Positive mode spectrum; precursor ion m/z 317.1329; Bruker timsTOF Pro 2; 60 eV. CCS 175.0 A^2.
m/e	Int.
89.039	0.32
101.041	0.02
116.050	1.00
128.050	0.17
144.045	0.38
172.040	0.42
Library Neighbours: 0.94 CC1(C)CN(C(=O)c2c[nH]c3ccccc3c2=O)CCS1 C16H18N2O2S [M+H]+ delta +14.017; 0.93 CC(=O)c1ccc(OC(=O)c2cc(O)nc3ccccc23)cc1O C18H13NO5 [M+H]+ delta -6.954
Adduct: [M+H]+
Formula: C17H20N2O2S
Fragments: 172.040 C10H6NO2+; 144.045 C9H6NO+; 128.050 C9H6N+; 116.050 C8H6N+
Smiles: c12ccccc1c(=O)c(C(=O)N1CCSC(C(C)C)C1)c[nH]2
